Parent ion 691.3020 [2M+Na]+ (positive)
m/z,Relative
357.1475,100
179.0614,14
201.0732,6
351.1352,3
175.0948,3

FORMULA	C15H22N6OS
RDBE	8
SMILES	CCC(NC(=O)NC1CCCn2nc(C)nc21)c1nc(C)cs1
INSTRUMENT	Bruker timsTOF Pro 2
COLLISION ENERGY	stepped 20/40/60 eV
CCS	256.8
